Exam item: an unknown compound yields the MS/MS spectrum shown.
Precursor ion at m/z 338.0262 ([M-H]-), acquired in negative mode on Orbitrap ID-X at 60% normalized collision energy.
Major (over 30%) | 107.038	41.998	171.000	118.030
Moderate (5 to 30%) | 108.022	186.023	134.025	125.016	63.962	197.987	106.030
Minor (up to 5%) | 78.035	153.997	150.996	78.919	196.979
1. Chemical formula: C15H14ClNO4S
2. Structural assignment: COc1ccc(S(=O)(=O)NC(=O)Cc2ccc(Cl)cc2)cc1
